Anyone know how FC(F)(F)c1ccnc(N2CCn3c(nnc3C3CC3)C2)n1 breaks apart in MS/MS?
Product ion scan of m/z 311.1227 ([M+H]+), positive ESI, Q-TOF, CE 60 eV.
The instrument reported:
mz <- c(68.050, 93.045, 102.015, 119.048, 120.056, 122.072, 123.036, 129.026, 143.042, 144.038, 147.017, 148.037, 150.047, 163.048, 164.044, 169.045, 170.053, 174.027, 176.043, 190.059)
intensity <- c(1.00, 0.09, 0.23, 0.08, 0.08, 0.26, 0.09, 0.28, 0.21, 0.21, 0.76, 0.08, 0.14, 0.17, 0.15, 0.69, 0.41, 0.09, 0.09, 0.60)
label <- c(NA, "C5H5N2+", NA, NA, "C6H6N3+", "C6H8N3+", NA, "C5H3F2N2+", NA, "C5H4F2N3+", "C5H2F3N2+", NA, "C7H5FN3+", NA, "C5H5F3N3+", NA, "C7H6F2N3+", "C6H3F3N3+", "C6H5F3N3+", "C7H7F3N3+")
Ion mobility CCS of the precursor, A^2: 169.0
